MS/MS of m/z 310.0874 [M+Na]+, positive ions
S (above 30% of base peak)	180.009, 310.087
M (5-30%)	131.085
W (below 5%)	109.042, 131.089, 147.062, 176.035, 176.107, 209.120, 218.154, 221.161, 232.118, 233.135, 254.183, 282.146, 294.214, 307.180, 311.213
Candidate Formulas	C14H11F2N5 (-0.3 ppm), C16H17NO2S (+0.6 ppm), C13H15F2NO4 (+4.4 ppm), C9H20ClFN3O2P (+5.6 ppm), C13H19Cl2N3 (+9.0 ppm); 33 CHNOPSFCl formulas within 10 ppm
Formula	C16H17NO2S
Smiles	Cc1ccc2c(c1)CCC2NS(=O)(=O)c1ccccc1
Instrument	Bruker timsTOF Pro 2
Collision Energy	20 eV
Ccs	167.0
